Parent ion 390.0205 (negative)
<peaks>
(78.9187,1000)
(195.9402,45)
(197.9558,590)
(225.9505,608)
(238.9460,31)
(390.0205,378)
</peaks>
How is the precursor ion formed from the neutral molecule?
[M-H]-
Elemental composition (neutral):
C15H14BrN5O3
For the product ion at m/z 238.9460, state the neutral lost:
C7H9N3O
Output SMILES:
O=C1COc2cc(Br)cc(C(=O)NCc3nncn3C3CC3)c2N1
Which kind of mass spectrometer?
Orbitrap ID-X, MSn scans merged into one pseudo-MS2
Which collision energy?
stepped or merged NCE 20/40/45/60
